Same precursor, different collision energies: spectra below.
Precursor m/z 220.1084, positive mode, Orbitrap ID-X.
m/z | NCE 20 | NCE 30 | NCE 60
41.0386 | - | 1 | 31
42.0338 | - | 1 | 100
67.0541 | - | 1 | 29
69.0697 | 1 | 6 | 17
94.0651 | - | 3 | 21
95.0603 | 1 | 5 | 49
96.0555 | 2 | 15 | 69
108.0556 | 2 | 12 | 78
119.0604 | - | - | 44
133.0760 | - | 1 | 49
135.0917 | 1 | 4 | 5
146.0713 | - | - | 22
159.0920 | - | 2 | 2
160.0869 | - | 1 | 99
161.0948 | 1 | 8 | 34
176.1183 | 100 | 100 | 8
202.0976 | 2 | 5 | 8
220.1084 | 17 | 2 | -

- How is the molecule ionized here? [M+H]+
- Identify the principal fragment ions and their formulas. 176.1183 C10H14N3+; 161.0948 C9H11N3+; 160.0869 C9H10N3+; 146.0713 C8H8N3+; 94.0651 C6H8N+
- Which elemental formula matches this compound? C11H13N3O2
- Compound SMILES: Cn1cc(-n2c(C)cc(C(=O)O)c2C)cn1
